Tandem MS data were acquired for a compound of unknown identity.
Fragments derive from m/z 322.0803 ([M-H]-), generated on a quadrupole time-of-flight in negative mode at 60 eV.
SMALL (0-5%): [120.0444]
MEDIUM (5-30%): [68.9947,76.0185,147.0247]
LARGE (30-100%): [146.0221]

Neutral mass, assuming [M-H]-: 322.0803 + 1.0073 = 323.0876 Da.
Formula: C15H12F3N3O2, -1.8 ppm, RDBE 10 (one of 66 candidates at 10 ppm).
What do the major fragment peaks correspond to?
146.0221 C6H3F3N-, loss of C9H8N2O2
120.0444 C7H6NO-, loss of C8H5F3N2O
76.0185 C5H2N-, loss of C10H9F3N2O2
68.9947 CF3-, loss of C14H11N3O2
Fragment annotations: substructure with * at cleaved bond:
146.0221 *c1ccc(C(F)(F)F)nc1
76.0185 *c1ccc(*)nc1
68.9947 *C(F)(F)F
On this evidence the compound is N-{5H,7H,8H-pyrano[4,3-b]pyridin-3-yl}-6-(trifluoromethyl)pyridine-3-carboxamide (C15H12F3N3O2), SMILES c1cc(C(=O)Nc2cnc3c(c2)COCC3)cnc1C(F)(F)F.
